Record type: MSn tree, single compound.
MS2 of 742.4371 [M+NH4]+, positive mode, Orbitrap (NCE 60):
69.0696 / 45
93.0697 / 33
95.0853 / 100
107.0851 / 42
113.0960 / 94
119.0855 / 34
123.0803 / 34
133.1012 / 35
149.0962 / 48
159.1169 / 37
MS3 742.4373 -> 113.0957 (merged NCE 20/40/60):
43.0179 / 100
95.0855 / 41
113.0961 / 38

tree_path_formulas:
C38H64NO13+ -(C31H51NO12)-> C7H13O+
Which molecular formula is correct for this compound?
C38H60O13
Classification:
Steroidal glycosides
Structure, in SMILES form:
CC(=O)OC(C)(C)CCC(=O)C(C)(O)C1C(O)CC2(C)C3CC=C4C(CC(O)C(OC5OC(CO)C(O)C(O)C5O)C4(C)C)C3(C)C(=O)CC12C
